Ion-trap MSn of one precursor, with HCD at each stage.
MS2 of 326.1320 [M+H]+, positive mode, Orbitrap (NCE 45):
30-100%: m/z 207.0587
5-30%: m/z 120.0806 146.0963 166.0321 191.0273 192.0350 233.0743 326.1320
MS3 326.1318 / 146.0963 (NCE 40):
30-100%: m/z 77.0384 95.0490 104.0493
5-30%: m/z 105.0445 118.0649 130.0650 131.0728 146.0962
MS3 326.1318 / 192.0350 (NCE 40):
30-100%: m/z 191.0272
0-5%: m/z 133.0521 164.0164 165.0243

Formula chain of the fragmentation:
C18H20N3OS+, minus C8H8N2OS gives C10H12N+
C18H20N3OS+, minus C9H12N gives C9H8N2OS+
- Determine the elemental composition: C18H19N3OS
- Structure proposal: COc1cccc2sc(N3CCN(c4ccccc4)CC3)nc12
- Substance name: 4-methoxy-2-(4-phenylpiperazin-1-yl)-1,3-benzothiazole
